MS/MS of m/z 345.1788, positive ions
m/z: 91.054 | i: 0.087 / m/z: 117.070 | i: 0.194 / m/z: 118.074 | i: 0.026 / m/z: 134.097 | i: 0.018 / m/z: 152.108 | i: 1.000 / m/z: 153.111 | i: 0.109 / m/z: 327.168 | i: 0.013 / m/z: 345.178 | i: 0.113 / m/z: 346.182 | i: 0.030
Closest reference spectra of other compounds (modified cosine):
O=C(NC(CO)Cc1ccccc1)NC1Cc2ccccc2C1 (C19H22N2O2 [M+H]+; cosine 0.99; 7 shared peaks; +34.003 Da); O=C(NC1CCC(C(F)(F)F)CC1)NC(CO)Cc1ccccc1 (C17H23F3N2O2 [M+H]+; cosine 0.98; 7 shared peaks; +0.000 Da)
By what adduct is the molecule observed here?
[M+H]+
Uncharged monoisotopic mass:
344.1712
Molecular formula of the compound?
C17H23F3N2O2
Peak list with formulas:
117.070 C9H9+; 91.054 C7H7+
Substructure-indicative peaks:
91.054 = benzyl/tropylium
Predicted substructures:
alcohol, urea, benzene ring, trifluoromethyl
In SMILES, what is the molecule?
O=C(NC(CO)Cc1ccccc1)NC1CCCC(C(F)(F)F)C1
MS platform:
Bruker timsTOF Pro 2
Energy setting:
20 eV
Collision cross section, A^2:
175.2
